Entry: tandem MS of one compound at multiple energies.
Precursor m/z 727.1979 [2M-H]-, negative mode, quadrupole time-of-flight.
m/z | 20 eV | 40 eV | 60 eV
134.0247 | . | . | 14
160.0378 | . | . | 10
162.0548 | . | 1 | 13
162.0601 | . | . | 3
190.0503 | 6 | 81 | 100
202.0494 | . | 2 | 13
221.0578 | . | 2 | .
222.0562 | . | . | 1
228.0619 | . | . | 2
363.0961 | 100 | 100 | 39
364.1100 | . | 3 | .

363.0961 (C18H14F3N2O3-) dominates at low energy and 190.0503 (C10H8NO3-) at high energy.
- Anyone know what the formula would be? C18H15F3N2O3
- SMILES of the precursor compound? O=C(Nc1ccc(O)cc1)C1CC(=O)N(c2cccc(C(F)(F)F)c2)C1
- Compound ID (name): N-(4-hydroxyphenyl)-5-oxo-1-[3-(trifluoromethyl)phenyl]pyrrolidine-3-carboxamide
